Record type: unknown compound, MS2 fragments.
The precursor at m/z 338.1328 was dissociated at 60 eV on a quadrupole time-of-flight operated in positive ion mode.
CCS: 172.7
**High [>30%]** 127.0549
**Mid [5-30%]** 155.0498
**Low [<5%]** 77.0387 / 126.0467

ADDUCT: [M+H]+
FORMULA: C19H19N3OS
GROUPS: amide, benzene ring, thiazole
SMILES: O=C(c1cccc2ccccc12)N1CCCN(c2nccs2)CC1
NAME: 1-(naphthalene-1-carbonyl)-4-(1,3-thiazol-2-yl)-1,4-diazepane
